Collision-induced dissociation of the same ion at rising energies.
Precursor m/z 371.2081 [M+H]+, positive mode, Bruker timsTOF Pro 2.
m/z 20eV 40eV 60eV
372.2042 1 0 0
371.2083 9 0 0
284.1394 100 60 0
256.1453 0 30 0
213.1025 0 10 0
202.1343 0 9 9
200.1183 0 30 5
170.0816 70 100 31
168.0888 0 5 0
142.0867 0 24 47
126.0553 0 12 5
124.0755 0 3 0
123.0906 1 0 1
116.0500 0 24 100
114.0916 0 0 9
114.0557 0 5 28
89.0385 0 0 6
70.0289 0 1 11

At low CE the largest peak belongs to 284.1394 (C16H18N3O2+); by high CE, 116.0500 (C8H6N+) is largest.
Fragments	284.1394 C16H18N3O2+; 256.1453 C15H18N3O+; 200.1183 C12H14N3+; 170.0816 C8H12NO3+; 142.0867 C7H12NO2+; 126.0553 C6H8NO2+; 116.0500 C8H6N+; 114.0557 C5H8NO2+
Formula	C20H26N4O3
Smiles	N#Cc1ccc(CN2CCN(C(=O)CCC(=O)N3CCOCC3)CC2)cc1
